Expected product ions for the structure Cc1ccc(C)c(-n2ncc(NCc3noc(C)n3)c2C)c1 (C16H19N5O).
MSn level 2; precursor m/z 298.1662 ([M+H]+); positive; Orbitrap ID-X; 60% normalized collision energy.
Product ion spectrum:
big peaks (> 30 %) | 69.044 93.044 105.069 131.073 146.096
mid-size peaks (5–30 %) | 56.049 79.054 103.054 108.055 144.080 157.076 158.096
